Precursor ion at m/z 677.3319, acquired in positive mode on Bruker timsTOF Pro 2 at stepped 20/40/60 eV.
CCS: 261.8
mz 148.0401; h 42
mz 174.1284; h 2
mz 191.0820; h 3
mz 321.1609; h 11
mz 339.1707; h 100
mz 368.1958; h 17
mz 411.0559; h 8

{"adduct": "[2M+H]+", "formula": "C20H22N2O3", "smiles": "NC(=O)c1ccc(C(=O)N2CCC(c3ccccc3)C(CO)C2)cc1", "name": "4-[(3R,4R)-3-(hydroxymethyl)-4-phenylpiperidine-1-carbonyl]benzamide"}
